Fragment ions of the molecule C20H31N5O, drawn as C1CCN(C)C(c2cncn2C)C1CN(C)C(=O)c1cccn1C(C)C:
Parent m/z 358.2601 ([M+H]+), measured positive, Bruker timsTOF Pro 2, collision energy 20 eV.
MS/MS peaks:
358.261:100 192.150:48 110.097:23 136.077:17 327.219:9 122.098:7 276.208:3 179.119:3 83.061:3
